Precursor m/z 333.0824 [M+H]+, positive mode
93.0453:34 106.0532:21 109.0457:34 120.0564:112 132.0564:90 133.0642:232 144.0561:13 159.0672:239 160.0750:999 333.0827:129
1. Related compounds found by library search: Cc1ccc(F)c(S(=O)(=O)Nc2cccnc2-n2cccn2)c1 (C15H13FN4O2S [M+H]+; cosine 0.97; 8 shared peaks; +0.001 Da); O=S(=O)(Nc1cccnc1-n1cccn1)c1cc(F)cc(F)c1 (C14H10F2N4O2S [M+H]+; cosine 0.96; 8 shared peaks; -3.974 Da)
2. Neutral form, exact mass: 332.0743
3. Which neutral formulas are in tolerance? C10H17FO11 (-1.1 ppm), C16H19Cl2FO2 (+1.5 ppm), C15H13FN4O2S (+2.4 ppm), C12H17N2O7P (-6.7 ppm); 92 CHNOPSFCl formulas within 10 ppm
4. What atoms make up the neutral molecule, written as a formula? C15H13FN4O2S
5. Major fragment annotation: 109.0457 C7H6F+
6. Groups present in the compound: sulfonamide; benzene ring; pyridine; pyrazole; aryl fluoride
7. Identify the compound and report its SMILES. Cc1cc(F)ccc1S(=O)(=O)Nc1cccnc1-n1cccn1
8. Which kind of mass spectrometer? Bruker timsTOF Pro 2
9. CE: 20/40/60 eV combined
10. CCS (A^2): 164.8
